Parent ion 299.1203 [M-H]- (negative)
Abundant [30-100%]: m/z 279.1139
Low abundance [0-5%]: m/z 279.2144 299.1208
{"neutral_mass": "300.1274", "formula": "C17H17FN2O2", "neutral_losses": "FH (hydrogen fluoride) to 279.1139", "smiles": "CCCc1ccc(C(=O)Nc2cc(C(N)=O)ccc2F)cc1", "instrument": "Bruker timsTOF Pro 2", "collision_energy": "20 eV", "ccs": "177.6"}
